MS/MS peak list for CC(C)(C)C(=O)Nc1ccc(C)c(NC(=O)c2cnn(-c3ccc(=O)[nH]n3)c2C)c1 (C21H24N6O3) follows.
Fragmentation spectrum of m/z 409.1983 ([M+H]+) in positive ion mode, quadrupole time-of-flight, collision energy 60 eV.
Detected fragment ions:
strong: 146.0484 148.0517 203.0572 [C9H7N4O2+]. medium: 177.0773 [C8H9N4O+]. weak: 95.0243 [C4H3N2O+] 107.0499 118.0529 [C7H6N2+] 119.0611 [C7H7N2+] 120.0562 136.0511 151.0615.
Ion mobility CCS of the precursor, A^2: 207.3
